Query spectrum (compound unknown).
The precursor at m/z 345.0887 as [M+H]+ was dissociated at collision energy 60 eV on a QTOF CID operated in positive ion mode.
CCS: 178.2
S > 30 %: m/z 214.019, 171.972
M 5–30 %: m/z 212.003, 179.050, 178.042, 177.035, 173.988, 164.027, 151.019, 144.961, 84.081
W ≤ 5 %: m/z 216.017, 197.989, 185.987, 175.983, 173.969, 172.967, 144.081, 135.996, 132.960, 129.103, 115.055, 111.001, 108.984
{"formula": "C14H18Cl2N4O2", "groups": "amide; aniline nitrogen; urea; benzene ring; pyrrolidine; aryl chloride", "smiles": "CNC(=O)NCC(=O)NC1CCN(c2ccc(Cl)cc2Cl)C1", "name": "N-[1-(2,4-dichlorophenyl)pyrrolidin-3-yl]-2-[(methylcarbamoyl)amino]acetamide"}
